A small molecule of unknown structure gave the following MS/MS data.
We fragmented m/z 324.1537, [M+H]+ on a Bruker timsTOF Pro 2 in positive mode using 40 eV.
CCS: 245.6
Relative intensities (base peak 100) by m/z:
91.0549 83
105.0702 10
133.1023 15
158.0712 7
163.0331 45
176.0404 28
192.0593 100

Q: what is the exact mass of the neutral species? 323.1456
What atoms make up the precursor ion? C19H22N3S+
What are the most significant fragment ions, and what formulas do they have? 192.0593 C9H10N3S+, 176.0404 C9H8N2S+, 163.0331 C8H7N2S+
Looking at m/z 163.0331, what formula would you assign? C8H7N2S+
Assign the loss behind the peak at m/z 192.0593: C10H12
Q: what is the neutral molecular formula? C19H21N3S
RDB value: 11
Substructure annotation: secondary amine; benzene ring; pyridine; thiazole
2D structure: CCC(C)(NCc1cnc(-c2cccnc2)s1)c1ccccc1
